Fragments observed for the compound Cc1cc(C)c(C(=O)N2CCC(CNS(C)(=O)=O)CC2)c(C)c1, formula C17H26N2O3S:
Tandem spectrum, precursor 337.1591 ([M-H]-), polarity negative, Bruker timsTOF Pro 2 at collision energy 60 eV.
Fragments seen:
93.997  1.000
78.974  0.625
63.963  0.110
64.970  0.094
78.985  0.080
119.085  0.061
111.092  0.030
91.980  0.023
CCS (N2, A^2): 190.6
